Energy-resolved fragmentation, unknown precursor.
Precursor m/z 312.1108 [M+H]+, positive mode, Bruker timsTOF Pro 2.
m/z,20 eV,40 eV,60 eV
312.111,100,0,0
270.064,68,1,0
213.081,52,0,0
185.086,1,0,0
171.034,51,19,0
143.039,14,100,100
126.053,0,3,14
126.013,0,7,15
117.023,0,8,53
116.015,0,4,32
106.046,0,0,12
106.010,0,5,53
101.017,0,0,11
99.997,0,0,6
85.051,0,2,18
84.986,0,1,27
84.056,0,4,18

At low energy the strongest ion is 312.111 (C10H17F3N5OS+), but at high energy 143.039 (C4H7N4S+) outgrows it.
- Major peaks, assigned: 270.064 C7H11F3N5OS+; 213.081 C8H13N4OS+; 171.034 C5H7N4OS+; 143.039 C4H7N4S+; 126.053 C4H7F3N+; 117.023 C2H5N4S+; 116.015 C4H6NOS+; 106.046 C4H6F2N+
- What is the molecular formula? C10H16F3N5OS
- Tentative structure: FC(F)(F)CNC(=O)C(C)Sc1nnc(N)n1C(C)C
- Putative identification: 2-{[5-amino-4-(propan-2-yl)-4H-1,2,4-triazol-3-yl]sulfanyl}-N-(2,2,2-trifluoroethyl)propanamide
